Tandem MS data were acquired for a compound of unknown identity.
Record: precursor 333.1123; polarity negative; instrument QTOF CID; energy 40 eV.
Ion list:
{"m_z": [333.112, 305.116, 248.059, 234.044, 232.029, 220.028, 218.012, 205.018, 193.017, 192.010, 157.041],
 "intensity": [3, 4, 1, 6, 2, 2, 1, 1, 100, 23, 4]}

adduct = [M-H]-
formula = C16H19ClN4O2
smiles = CC(C)N1CCN(Cc2nc3ccc(Cl)cc3c(=O)[nH]2)CC1=O
